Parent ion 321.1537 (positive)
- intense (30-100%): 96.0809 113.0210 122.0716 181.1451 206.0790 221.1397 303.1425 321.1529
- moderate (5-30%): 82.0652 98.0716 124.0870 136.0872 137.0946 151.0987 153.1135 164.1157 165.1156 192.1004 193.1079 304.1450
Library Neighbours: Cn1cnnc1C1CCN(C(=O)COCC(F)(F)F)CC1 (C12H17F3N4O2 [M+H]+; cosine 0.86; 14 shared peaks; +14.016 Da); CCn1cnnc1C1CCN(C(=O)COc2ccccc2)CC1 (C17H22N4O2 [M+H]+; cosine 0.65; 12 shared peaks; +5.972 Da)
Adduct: [M+H]+
Candidate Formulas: C13H19F3N4O2 (+1.3 ppm), C11H24N6OS2 (+3.5 ppm), C19H17FN4 (+8.4 ppm), C9H15F3N10 (+9.7 ppm), C12H21FN4O5 (-9.9 ppm); 35 CHNOPSFCl formulas within 10 ppm
Formula: C13H19F3N4O2
Fragments: 303.1425 C13H18F3N4O+; 221.1397 C11H17N4O+; 206.0790 C9H11F3NO+
Rdbe: 5
Groups: amide; piperidine; trifluoromethyl
Smiles: C1CN(C(=O)COCC(F)(F)F)CCC1c1nncn1CC
Instrument: Bruker timsTOF Pro 2
Collision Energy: 40 eV
Ccs: 163.7
